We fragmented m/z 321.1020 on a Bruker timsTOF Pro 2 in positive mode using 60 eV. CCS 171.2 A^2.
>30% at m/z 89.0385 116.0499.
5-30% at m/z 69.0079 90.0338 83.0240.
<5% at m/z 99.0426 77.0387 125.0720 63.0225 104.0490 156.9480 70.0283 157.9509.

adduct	[M+H]+
formula	C14H16N4O3S
smiles	Cc1cccc(S(=O)(=O)Nc2nnc(CC(C)C)o2)c1C#N
